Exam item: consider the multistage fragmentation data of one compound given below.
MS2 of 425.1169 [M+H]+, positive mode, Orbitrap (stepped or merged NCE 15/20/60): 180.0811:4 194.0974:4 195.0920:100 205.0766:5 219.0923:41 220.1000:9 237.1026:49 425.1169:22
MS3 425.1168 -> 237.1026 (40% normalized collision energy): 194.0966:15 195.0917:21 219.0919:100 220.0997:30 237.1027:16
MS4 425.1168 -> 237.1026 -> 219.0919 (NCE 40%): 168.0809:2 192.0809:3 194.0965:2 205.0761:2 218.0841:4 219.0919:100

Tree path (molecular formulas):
C22H21N2O5S+ -(C7H8O4S)-> C15H13N2O+ -(H2O)-> C15H11N2+
Proposed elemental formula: C22H20N2O5S
To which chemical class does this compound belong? Benzenoids > Benzene and substituted derivatives > Sulfanilides
Output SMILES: c1(OC)ccc(S(=O)(=O)N(C(C)=O)c2ccccc2C=Cc2cc[n+]([O-])cc2)cc1
